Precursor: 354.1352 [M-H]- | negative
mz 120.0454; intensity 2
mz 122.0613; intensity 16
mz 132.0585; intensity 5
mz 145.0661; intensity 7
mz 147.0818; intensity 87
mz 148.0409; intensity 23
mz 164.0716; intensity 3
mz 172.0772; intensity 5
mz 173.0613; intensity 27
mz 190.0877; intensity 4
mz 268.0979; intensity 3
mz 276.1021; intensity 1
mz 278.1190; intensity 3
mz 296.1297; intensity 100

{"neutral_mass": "355.1420", "formula": "C20H21NO5", "fragments": "296.1297 C18H18NO3-, 173.0613 C11H9O2-, 147.0818 C10H11O-", "smiles": "c1cccc2c1OCCC2CC(=O)NCc1cccc(OCC(=O)O)c1", "instrument": "Bruker timsTOF Pro 2", "collision_energy": "40 eV", "ccs": "183.3"}
